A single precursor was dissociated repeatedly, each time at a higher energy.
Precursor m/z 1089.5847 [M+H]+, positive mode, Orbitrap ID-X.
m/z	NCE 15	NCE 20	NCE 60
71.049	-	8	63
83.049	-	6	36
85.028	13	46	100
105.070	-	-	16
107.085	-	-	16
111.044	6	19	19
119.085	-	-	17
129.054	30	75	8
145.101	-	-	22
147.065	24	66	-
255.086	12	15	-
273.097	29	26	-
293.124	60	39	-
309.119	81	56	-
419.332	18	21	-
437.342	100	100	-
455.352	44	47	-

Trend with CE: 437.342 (C30H45O2+) dominant early, 85.028 (C4H5O2+) dominant late.
- Which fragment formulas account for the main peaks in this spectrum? 455.352 C30H47O3+, 437.342 C30H45O2+, 419.332 C30H43O+, 309.119 C12H21O9+, 293.124 C12H21O8+, 273.097 C12H17O7+, 147.065 C6H11O4+, 129.054 C6H9O3+
- MolecularFormula: C54H88O22
- Compound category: Lipids and lipid-like molecules > Prenol lipids > Terpene glycosides
- What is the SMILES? C1(C)OC(OC2C(CO)OC(OC3C(O)C(CO)OC(OC4CCC5(C)C(CCC6(C)C5C=CC57OCC8(CCC(C)(C)CC85)C(O)CC67C)C4(C)CO)C3OC3OC(C)C(O)C(O)C3O)C(O)C2O)C(O)C(O)C1O
